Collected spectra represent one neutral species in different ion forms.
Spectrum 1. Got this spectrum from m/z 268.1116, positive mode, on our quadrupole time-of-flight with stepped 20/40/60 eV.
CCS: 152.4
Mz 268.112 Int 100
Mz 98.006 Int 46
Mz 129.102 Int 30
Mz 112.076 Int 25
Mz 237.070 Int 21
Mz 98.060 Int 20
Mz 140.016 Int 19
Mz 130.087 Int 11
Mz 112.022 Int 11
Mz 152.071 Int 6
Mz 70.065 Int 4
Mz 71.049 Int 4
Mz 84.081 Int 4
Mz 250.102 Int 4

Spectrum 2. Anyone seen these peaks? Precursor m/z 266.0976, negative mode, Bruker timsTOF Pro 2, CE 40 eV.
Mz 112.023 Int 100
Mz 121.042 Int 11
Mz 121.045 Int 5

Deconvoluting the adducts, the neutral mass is 267.1043 from 268.1116 as [M+H]+, 267.1049 from 266.0976 as [M-H]-.
Neutral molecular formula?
C12H17N3O2S
For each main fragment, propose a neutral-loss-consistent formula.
from the [M+H]+ precursor, 237.070 C11H13N2O2S+; 129.102 C6H13N2O+; 112.076 C6H10NO+; 98.060 C5H8NO+; 98.006 C4H4NS+
Give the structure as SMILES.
C1(NC(=O)CCc2cncs2)CCC(=O)N(C)C1
